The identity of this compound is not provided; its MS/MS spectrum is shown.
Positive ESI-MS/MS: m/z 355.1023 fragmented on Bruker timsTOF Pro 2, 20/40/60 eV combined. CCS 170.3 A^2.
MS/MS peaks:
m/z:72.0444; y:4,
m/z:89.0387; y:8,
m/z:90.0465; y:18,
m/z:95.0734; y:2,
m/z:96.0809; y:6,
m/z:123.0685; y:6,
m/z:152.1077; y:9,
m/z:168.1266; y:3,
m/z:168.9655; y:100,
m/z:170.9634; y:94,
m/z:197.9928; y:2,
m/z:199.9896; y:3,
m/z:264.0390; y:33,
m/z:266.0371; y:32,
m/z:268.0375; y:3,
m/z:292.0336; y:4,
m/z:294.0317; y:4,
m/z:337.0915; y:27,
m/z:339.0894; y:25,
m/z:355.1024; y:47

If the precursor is [M+H]+, then M = 355.1023 - 1.0073 = 354.0950 Da.
Allowing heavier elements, C16H23BrN2O2 fits at +2.1 ppm (RDBE 6).
Fragment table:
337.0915 C16H22BrN2O+, loss of water (H2O)
264.0390 C13H15BrN+, loss of C3H9NO2
168.9655 C7H6Br+, loss of C9H18N2O2
152.1077 C9H14NO+, loss of C7H10BrNO
123.0685 C7H9NO+, loss of C9H15BrNO
96.0809 C6H10N+, loss of C10H14BrNO2
90.0465 C7H6+, loss of C9H18BrN2O2
89.0387 C7H5+, loss of C9H19BrN2O2
72.0444 C3H6NO+, loss of C13H18BrNO
Assigned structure CN(C)C(=O)CC1(O)CCCN(Cc2ccccc2Br)C1; molecular formula C16H23BrN2O2.
